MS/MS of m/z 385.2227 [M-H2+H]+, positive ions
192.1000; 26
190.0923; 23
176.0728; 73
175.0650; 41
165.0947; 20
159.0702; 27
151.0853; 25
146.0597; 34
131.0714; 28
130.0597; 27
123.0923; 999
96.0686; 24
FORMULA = C21H30N4O3
FRAGMENTS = 176.0728 C10H10NO2+; 175.0650 C10H9NO2+; 123.0923 C7H11N2+
SMILES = COc1cc2c(cc1OC)CN(CCNC(=O)Cc1c(C)nn(C)c1C)CC2
INSTRUMENT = Bruker timsTOF Pro 2
COLLISION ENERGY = 60 eV
CCS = 185.3
